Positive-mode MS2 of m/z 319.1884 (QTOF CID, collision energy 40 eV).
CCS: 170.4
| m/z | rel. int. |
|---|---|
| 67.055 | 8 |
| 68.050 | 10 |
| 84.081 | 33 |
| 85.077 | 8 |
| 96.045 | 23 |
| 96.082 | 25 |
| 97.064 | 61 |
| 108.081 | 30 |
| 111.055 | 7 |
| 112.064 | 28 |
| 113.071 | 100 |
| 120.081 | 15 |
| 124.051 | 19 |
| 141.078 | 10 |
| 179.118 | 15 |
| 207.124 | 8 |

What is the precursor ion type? [M+H]+. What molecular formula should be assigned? C15H22N6O2. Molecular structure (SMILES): CCn1cc(OC2CCCC2NC(=O)Cc2cnnn2C)cn1. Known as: N-[(1S,2R)-2-[(1-ethyl-1H-pyrazol-4-yl)oxy]cyclopentyl]-2-(1-methyl-1H-1,2,3-triazol-5-yl)acetamide.
